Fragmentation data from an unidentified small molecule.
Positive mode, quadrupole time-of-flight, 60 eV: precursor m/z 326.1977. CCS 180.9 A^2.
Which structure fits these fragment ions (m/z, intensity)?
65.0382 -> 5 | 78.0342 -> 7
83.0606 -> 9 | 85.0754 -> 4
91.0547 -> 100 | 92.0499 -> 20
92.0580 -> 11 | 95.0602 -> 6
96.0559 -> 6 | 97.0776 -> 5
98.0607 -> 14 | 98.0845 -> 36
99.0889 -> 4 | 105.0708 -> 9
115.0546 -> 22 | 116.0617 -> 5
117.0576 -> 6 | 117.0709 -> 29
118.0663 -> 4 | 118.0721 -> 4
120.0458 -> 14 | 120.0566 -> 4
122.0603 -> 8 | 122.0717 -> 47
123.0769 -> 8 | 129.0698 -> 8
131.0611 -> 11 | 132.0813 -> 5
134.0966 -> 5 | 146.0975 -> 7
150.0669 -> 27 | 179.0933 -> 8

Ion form [M+H]+; neutral M computed as 326.1977 - 1.0073 = 325.1904.
Within 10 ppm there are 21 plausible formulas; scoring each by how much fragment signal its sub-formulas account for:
C18H23N5O +0.5 ppm, 97%
C15H24FN5O2 -3.0 ppm, 99%
C16H28N3O2P -4.6 ppm, 96%
C15H27N5OS -9.9 ppm, 97%
Result: C18H23N5O (+0.5 ppm, RDBE 10). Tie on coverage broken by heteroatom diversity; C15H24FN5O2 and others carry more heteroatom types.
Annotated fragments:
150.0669 C7H8N3O+, loss of C11H16N2
122.0717 C6H8N3+, loss of C12H16N2O
120.0458 C7H6NO+, loss of C11H18N4
117.0709 C9H9+, loss of C9H15N5O
115.0546 C9H7+, loss of C9H17N5O
98.0845 C5H10N2+, loss of C13H14N3O
98.0607 C5H8NO+, loss of C13H16N4
92.0499 C6H6N+, loss of C12H18N4O
91.0547 C7H7+, loss of C11H17N5O; benzyl/tropylium
Q: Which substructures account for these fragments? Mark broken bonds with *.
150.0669 *C(=O)C1CCc2nncn2C1
122.0717 *C1CCc2nncn2C1
117.0709 *CC(*)Cc1ccccc1
115.0546 *CC(*)Cc1ccccc1
Answer: 3-benzyl-1-{5H,6H,7H,8H-[1,2,4]triazolo[4,3-a]pyridine-6-carbonyl}piperazine; C18H23N5O; O=C(C1CCc2nncn2C1)N1CCNC(Cc2ccccc2)C1
